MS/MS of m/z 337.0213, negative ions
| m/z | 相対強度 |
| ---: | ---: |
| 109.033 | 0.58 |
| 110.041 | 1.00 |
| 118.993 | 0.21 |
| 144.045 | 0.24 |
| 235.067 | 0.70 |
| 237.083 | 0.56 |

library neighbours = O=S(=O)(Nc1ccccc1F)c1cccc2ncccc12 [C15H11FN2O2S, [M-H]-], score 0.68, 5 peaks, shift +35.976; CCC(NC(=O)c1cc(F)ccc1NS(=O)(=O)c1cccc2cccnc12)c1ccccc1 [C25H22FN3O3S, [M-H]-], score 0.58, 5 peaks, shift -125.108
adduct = [M+Cl]-
candidate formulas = C12H9F3N2O4 (+1.5 ppm), C15H11FN2O2S (-2.1 ppm), C9H19ClN2O3S2 (-2.2 ppm), C7H13ClF2N6OS (-3.0 ppm), C23H7F (-4.2 ppm); 33 CHNOPSFCl formulas within 5 ppm
formula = C15H11FN2O2S
smiles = O=S(=O)(Nc1cccc(F)c1)c1ccc2ncccc2c1
name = N-(3-fluorophenyl)quinoline-6-sulfonamide
instrument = Orbitrap ID-X
collision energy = NCE 60
